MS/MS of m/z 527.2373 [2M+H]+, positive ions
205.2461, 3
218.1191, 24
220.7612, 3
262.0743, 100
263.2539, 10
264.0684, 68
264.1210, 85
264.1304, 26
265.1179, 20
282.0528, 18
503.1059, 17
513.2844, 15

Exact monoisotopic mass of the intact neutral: 263.1158. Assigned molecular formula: C14H17NO4. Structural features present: carboxylic acid; amide; benzene ring. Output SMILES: Cc1ccc(CC(=O)NC2CCOC2C(=O)O)cc1. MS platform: Bruker timsTOF Pro 2. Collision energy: 20 eV. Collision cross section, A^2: 218.7.
